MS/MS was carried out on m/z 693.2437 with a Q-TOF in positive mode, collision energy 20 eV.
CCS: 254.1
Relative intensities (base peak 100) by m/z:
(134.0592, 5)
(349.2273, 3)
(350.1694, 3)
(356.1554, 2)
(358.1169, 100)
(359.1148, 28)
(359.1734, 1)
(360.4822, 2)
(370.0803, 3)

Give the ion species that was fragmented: [2M+Na]+. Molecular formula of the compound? C19H17N3O3. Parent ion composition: C38H34N6NaO6+. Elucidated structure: c1(C)onc(-c2ccccn2)c1C(=O)NC1c2ccccc2CC1O. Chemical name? N-[(1S,2R)-2-hydroxy-2,3-dihydro-1H-inden-1-yl]-5-methyl-3-(pyridin-2-yl)-1,2-oxazole-4-carboxamide.
